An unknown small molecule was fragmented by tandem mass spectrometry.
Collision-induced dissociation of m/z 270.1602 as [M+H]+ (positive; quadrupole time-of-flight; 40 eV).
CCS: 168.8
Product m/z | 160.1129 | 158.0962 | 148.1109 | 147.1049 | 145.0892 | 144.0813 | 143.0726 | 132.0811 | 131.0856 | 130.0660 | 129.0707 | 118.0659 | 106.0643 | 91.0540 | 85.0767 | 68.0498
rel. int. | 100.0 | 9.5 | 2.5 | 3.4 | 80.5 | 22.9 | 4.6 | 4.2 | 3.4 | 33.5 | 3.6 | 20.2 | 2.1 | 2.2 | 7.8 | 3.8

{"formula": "C16H19N3O", "smiles": "C1CCc2c(cccc2NCc2nc(C3CC3)no2)C1"}
